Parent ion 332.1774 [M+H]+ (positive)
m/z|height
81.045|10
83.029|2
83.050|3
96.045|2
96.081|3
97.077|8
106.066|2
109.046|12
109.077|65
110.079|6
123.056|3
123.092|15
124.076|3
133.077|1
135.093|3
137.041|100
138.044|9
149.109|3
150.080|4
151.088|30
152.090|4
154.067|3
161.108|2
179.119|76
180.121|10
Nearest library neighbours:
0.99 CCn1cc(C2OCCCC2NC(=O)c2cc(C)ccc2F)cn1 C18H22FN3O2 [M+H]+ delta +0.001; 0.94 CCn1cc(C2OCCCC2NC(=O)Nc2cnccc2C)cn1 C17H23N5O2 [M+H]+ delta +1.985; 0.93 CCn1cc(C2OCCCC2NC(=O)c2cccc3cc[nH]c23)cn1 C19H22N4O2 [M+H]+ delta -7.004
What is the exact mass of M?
331.1696
Which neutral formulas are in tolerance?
C18H22FN3O2 (+1.6 ppm), C12H24F3N3O4 (-5.3 ppm), C13H22F5N3O (+5.5 ppm); 34 CHNOPSFCl formulas within 10 ppm
What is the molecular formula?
C18H22FN3O2
Output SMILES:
CCn1cc(C2OCCCC2NC(=O)c2cccc(C)c2F)cn1
Which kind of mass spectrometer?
Bruker timsTOF Pro 2
Collision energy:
40 eV
Collision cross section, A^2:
180.2
